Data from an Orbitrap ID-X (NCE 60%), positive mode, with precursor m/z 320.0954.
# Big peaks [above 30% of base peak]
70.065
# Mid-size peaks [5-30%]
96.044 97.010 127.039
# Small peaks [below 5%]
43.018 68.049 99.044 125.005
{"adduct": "[M+H]+", "neutral_mass": "319.0878", "formula": "C16H17NO4S", "fragments": "127.039 C6H7O3+; 125.005 C6H5OS+; 97.010 C5H5S+; 96.044 C5H6NO+; 70.065 C4H8N+", "diagnostic_ions": "70.065 = pyrrolinium (proline/pyrrolidine immonium)", "groups": "amide; pyrrolidine; thiophene", "smiles": "Cc1cc(OC2CCN(C(=O)Cc3cccs3)C2)cc(=O)o1"}
